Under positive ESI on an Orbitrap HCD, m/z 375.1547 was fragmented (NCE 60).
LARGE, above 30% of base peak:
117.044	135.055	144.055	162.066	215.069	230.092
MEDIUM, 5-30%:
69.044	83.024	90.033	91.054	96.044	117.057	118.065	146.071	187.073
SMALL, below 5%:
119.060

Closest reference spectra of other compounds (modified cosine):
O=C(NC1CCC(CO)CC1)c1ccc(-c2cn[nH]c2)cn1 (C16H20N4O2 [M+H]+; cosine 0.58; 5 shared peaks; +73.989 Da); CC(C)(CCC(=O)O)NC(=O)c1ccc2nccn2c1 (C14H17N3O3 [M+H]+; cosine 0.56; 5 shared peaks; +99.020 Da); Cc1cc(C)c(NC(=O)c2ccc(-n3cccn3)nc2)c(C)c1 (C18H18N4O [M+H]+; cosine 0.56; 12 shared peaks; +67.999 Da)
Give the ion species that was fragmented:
[M+H]+
What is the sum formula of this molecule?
C20H18N6O2
What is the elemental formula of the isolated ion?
C20H19N6O2+
Which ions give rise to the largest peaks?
230.092 C12H12N3O2+; 146.071 C8H8N3+; 144.055 C8H6N3+
Substructures:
amide, methoxy, benzene ring, pyridine, pyrazole
Propose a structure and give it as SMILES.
COc1cccc(-c2cc(NC(=O)c3cccc(-n4cccn4)n3)n(C)n2)c1
